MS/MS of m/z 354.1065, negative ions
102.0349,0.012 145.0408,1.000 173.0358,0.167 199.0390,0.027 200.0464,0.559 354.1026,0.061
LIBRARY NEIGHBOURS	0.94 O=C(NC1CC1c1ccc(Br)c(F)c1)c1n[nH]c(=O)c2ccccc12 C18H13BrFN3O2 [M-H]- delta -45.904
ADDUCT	[M-H]-
NEUTRAL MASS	355.1132
FORMULA	C19H15F2N3O2
PRECURSOR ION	C19H14F2N3O2-
FRAGMENTS	200.0464 C10H6N3O2-, 173.0358 C9H5N2O2-, 145.0408 C8H5N2O-
GROUPS	amide; benzene ring; aryl fluoride
SMILES	O=C(c1n[nH]c(=O)c2ccccc12)N1CC(Cc2ccc(F)c(F)c2)C1
NAME	4-{3-[(3,4-difluorophenyl)methyl]azetidine-1-carbonyl}-1,2-dihydrophthalazin-1-one
INSTRUMENT	Bruker timsTOF Pro 2
COLLISION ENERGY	40 eV
CCS	189.5
